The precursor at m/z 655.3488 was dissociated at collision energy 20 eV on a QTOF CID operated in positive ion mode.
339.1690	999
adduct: [2M+Na]+
formula: C18H24N2O3
fragments: 339.1690 C18H24N2NaO3+
